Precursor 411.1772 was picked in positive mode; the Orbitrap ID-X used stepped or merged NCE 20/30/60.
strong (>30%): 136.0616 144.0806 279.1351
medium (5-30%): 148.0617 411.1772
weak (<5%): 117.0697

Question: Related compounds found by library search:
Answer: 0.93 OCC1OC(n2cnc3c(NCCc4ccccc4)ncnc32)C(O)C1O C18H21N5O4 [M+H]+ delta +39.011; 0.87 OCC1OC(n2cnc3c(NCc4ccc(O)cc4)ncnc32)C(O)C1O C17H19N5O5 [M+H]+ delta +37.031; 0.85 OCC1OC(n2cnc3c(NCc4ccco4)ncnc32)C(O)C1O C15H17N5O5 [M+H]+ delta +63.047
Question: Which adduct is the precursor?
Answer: [M+H]+
Question: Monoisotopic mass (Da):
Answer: 410.1703
Question: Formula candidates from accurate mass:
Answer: C20H22N6O4 (-0.8 ppm), C20H27F5OS (-0.9 ppm), C19H32ClFO4S (+1.3 ppm), C17H29ClF2N4OS (-4.7 ppm); 72 CHNOPSFCl formulas within 5 ppm
Question: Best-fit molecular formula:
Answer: C20H22N6O4
Question: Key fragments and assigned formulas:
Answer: 279.1351 C15H15N6+, 148.0617 C6H6N5+, 144.0806 C10H10N+, 136.0616 C5H6N5+
Question: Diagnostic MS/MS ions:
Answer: 136.0616 = protonated adenine
Question: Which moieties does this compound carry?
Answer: alcohol, benzene ring, indole, imidazole, pyrimidine
Question: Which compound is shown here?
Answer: A2AR-agonist-1
Question: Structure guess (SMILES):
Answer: OCC1OC(n2cnc3c(NCCc4c[nH]c5ccccc45)ncnc32)C(O)C1O
